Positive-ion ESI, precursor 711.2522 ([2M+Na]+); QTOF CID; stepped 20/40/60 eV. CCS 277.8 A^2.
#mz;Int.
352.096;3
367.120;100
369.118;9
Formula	C17H20N4O2S
